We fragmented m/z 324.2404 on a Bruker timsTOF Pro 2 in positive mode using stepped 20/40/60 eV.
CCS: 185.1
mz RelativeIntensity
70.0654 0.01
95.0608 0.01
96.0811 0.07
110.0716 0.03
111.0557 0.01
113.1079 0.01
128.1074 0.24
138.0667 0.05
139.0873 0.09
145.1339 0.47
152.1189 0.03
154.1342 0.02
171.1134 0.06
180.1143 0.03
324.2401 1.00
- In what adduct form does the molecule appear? [M+H]+
- Best-fit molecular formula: C16H29N5O2
- Elemental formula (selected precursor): C16H30N5O2+
- What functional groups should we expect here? methoxy, tertiary amine, urea, pyrrolidine, pyrazole
- Structural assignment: COCCN1CCC(NC(=O)Nc2c(C)nn(C(C)C)c2C)C1
